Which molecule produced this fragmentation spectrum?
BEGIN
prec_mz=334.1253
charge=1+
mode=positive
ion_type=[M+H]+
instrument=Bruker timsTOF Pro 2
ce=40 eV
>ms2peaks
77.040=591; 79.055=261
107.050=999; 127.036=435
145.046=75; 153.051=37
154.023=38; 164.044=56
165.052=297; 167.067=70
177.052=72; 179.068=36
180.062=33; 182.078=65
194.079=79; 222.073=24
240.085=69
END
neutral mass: 333.1176
precursor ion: C18H18F2NO3+
fragments: 194.079 C11H10F2N+, 165.052 C10H7F2+, 127.036 C7H5F2+
formula: C18H17F2NO3
rdbe: 10
groups: amide, alcohol, benzene ring, pyrrolidine, aryl fluoride
smiles: O=C(COc1ccccc1)N1CC(O)CC1c1ccc(F)c(F)c1
